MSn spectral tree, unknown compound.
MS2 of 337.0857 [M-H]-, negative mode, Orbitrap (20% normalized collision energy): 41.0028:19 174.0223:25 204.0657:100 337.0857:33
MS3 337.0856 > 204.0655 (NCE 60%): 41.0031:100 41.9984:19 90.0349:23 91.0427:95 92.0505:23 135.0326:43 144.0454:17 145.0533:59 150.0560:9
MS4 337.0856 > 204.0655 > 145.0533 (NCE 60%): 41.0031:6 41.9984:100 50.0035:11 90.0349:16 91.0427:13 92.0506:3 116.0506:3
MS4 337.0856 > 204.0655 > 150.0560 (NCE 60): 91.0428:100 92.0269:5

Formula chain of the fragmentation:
C15H17N2O5S- -(C4H7NO2S)-> C11H10NO3- -(C2H3O2)-> C9H7NO-
C15H17N2O5S- -(C4H7NO2S)-> C11H10NO3- -(C3H2O)-> C8H8NO2-
- Give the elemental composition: C15H18N2O5S
- Translate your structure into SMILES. COC(=O)c1ccc(NC(=O)C2CN(S(=O)(=O)C3CC3)C2)cc1
